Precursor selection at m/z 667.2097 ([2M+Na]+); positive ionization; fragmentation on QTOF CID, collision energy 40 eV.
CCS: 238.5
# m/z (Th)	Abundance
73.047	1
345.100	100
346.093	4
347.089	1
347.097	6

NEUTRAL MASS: 322.1100
FORMULA: C14H18N4O3S
PRECURSOR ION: C28H36N8NaO6S2+
